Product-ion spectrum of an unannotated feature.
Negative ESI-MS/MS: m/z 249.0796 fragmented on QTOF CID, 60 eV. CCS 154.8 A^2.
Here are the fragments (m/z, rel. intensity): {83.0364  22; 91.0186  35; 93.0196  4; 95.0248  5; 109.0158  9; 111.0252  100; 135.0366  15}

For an [M-H]- ion, the uncharged species has mass 249.0796 + 1.0073 = 250.0869 Da.
Accurate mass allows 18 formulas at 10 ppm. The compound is C11H11FN4O2 (+1.1 ppm, 8 rings plus double bonds).
Candidate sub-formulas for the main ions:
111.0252 C6H4FO-, loss of C5H6N4O
109.0158 C3HN4O-, loss of C8H9FO
93.0196 C3HN4-, loss of C8H9FO2
91.0186 C6H3O-, loss of C5H7FN4O
83.0364 C2H3N4-, loss of C9H7FO2
Fragment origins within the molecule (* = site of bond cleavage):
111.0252 *Oc1cccc(F)c1
109.0158 *C(=O)Nc1nnc[nH]1
91.0186 *Oc1cccc(*)c1
83.0364 *Nc1nnc[nH]1
Formula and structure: C11H11FN4O2; CC(Oc1cccc(F)c1)C(=O)Nc1nnc[nH]1
